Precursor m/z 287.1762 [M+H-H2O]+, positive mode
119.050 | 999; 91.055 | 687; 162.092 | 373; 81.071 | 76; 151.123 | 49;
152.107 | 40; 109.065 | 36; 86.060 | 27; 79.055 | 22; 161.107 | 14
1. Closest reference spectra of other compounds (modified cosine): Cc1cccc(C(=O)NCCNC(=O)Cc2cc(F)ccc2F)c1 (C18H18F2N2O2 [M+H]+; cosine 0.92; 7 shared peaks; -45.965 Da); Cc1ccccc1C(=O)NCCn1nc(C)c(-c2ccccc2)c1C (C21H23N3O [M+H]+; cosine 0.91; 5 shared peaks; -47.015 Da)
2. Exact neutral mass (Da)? 304.1787
3. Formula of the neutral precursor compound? C17H24N2O3
4. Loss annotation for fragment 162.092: C7H11NO
5. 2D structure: Cc1cccc(C(=O)NCCNC(=O)CC2(O)CCCC2)c1
6. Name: 2-(1-hydroxycyclopentyl)-N-{2-[(3-methylphenyl)formamido]ethyl}acetamide
7. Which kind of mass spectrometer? Bruker timsTOF Pro 2
8. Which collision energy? 40 eV
9. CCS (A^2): 181.1
